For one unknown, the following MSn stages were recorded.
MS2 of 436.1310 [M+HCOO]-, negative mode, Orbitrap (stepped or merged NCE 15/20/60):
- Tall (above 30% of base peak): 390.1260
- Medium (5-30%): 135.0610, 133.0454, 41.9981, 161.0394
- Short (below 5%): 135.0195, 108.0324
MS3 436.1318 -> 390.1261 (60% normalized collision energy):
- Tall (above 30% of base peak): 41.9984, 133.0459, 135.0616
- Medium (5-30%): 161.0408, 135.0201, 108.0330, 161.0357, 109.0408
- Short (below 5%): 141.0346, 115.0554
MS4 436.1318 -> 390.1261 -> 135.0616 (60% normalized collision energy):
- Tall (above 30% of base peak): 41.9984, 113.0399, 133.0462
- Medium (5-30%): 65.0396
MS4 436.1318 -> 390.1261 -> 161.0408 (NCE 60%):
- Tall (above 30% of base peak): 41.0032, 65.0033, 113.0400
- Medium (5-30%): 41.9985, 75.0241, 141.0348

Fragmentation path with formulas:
C23H19FN3O5- -(CH2O2)-> C22H17FN3O3- -(C13H9N3O3)-> C9H8F-
C23H19FN3O5- -(CH2O2)-> C22H17FN3O3- -(C12H11N3O2)-> C10H6FO-
{"formula": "C22H18FN3O3", "smiles": "n1cc(NC(=O)C2CC2c2ccc(F)cc2)ccc1Oc1cccc(C(N)=O)c1"}
